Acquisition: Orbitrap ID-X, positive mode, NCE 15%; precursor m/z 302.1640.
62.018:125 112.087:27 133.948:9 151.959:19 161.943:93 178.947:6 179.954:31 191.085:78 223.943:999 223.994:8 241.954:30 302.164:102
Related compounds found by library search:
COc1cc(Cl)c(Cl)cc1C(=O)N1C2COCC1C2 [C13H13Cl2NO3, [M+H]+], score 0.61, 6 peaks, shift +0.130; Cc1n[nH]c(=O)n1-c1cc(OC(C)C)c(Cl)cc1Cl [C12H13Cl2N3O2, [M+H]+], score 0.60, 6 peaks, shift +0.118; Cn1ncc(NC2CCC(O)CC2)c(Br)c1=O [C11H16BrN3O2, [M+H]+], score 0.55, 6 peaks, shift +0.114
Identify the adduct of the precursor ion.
[M+H]+
Formula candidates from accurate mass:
C11H25ClFN3O3 (-0.4 ppm), C12H23N5O2S (-1.7 ppm), C10H17F2N9 (-2.6 ppm), C13H24N3O3P (+4.0 ppm); 10 CHNOPSFCl formulas within 5 ppm
What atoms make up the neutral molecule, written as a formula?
C12H23N5O2S
